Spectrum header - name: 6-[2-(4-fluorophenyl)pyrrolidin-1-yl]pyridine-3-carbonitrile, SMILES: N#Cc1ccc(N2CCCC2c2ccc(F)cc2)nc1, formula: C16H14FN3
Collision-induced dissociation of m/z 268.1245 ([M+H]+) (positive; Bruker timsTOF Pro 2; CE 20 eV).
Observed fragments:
149.0766; 100 <C10H10F+>
268.1253; 85 <C16H15FN3+>
172.0875; 36 <C10H10N3+>
132.0562; 18 <C7H6N3+>
109.0455; 8 <C7H6F+>
120.0563; 6 <C6H6N3+>
129.0706; 3 <C10H9+>
Ion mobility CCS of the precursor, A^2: 163.1
